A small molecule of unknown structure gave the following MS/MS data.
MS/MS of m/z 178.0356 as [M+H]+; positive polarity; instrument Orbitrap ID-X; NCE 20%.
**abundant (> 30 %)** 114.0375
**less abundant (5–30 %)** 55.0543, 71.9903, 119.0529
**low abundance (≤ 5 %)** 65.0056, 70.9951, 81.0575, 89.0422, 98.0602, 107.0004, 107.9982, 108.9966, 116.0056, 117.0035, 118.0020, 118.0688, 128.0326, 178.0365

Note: [M+H]+ assumed; M = 178.0356 - 1.0073 = 177.0283 Da.
Formula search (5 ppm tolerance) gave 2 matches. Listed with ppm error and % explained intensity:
C6H11NOS2 +0.7 ppm, 93%
C6H3N5O2 -2.0 ppm, 1%
No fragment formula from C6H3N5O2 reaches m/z 114.0375, yet C6H11NOS2 explains it as C5H8NS+.
C6H11NOS2 was retained as the molecular formula: +0.7 ppm, RDBE 2, best fragment agreement.
Peak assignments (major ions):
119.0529 C5H11OS+, loss of CHNS
114.0375 C5H8NS+, loss of CH4OS
71.9903 C2H2NS+, loss of C4H10OS
55.0543 C4H7+, loss of C2H5NOS2
Bond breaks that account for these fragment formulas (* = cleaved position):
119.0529 *CCCC[S+](C)[O-]
114.0375 *CCCCN=C=S
71.9903 *CN=C=S
55.0543 *CCCC*
Verdict: 4-Methylsulfinylbutyl isothiocyanate, formula C6H11NOS2, SMILES C[S+]([O-])CCCCN=C=S.
Chemical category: Organosulfur compounds / Sulfoxides
